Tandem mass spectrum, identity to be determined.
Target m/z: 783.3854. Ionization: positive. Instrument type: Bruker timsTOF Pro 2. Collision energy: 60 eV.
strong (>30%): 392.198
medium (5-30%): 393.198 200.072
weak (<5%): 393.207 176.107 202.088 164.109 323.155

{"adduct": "[2M+H]+", "formula": "C23H25N3O3", "name": "N-[(3-butanamidophenyl)methyl]-7-methoxy-2-methylquinoline-3-carboxamide", "smiles": "CCCC(=O)Nc1cccc(CNC(=O)c2cc3ccc(OC)cc3nc2C)c1"}
